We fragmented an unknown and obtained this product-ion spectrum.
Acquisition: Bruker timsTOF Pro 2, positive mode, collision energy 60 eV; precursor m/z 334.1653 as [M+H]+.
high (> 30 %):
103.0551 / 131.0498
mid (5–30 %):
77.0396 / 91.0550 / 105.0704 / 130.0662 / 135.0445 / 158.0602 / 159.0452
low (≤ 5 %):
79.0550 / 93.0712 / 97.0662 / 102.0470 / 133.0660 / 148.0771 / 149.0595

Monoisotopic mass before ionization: 333.1576. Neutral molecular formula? C18H23NO5. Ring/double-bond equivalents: 8. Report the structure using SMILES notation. O=C(CCc1ccccc1C(=O)O)NC1CC(O)C12CCOCC2. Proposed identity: 2-(2-{[(1R,3R)-3-hydroxy-7-oxaspiro[3.5]nonan-1-yl]carbamoyl}ethyl)benzoic acid.
